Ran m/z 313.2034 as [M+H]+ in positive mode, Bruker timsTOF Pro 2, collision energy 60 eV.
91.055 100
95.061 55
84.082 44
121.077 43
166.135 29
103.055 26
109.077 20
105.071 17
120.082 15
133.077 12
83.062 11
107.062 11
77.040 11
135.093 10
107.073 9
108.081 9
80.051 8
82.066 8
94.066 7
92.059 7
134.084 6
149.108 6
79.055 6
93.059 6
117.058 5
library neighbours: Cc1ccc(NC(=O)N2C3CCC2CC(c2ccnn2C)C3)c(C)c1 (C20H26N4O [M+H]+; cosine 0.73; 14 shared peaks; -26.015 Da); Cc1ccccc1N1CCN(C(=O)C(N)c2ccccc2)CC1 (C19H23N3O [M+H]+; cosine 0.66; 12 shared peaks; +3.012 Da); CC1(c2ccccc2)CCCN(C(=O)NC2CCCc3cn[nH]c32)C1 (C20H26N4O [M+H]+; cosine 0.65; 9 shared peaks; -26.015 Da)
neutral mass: 312.1950
candidate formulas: C18H24N4O (+3.6 ppm), C10H28N6O3S (+5.6 ppm), C17H28O5 (+7.8 ppm); 18 CHNOPSFCl formulas within 10 ppm
formula: C18H24N4O
diagnostic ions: 91.055 = benzyl/tropylium; 84.082 = tetrahydropyridinium (piperidine type)
smiles: Cn1nccc1C1CCN(C(=O)C(CN)c2ccccc2)CC1
